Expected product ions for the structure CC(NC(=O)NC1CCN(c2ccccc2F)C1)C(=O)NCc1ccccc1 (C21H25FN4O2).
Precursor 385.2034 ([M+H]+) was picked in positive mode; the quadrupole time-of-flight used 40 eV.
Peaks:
91.055: 999
108.081: 346
122.041: 90
124.056: 30
134.097: 140
162.072: 81
164.088: 816
179.062: 102
179.119: 117
181.114: 70
207.094: 999
